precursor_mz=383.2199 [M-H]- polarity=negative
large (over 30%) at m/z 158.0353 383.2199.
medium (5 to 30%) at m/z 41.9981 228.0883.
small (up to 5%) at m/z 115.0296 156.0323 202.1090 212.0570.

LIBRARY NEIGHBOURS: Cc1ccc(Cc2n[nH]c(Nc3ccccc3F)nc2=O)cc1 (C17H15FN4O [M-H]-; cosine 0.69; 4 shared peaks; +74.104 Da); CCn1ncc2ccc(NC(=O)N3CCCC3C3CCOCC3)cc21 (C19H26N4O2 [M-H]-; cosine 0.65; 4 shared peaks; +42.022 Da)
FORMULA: C20H28N6O2
FRAGMENTS: 228.0883 C11H10N5O-; 202.1090 C10H12N5-; 41.9981 CNO-
DIAGNOSTIC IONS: 41.9981 = cyanate
GROUPS: urea; benzene ring; pyrrolidine
SMILES: CN(C)c1ncn(-c2cccc(NC(=O)N3CCC(C4CCOCC4)C3)c2)n1
INSTRUMENT: Orbitrap ID-X
COLLISION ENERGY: NCE 20/45/60 merged
